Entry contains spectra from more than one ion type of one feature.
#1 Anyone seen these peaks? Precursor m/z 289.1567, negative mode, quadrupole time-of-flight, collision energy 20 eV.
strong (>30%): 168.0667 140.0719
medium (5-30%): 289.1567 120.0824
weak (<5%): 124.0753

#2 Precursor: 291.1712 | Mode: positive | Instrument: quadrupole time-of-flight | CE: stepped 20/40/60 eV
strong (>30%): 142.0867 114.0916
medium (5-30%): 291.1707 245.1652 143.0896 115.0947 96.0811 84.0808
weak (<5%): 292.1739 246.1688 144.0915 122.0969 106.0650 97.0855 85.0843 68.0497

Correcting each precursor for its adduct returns 290.1640 from 289.1567 as [M-H]-, 290.1639 from 291.1712 as [M+H]+.
FORMULA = C16H22N2O3
FRAGMENTS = from the [M-H]- precursor, 168.0667 C8H10NO3-; 140.0719 C7H10NO2-; 120.0824 C8H10N-
SMILES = CCN(C(=O)CN1CCCCC1C(=O)O)c1ccccc1
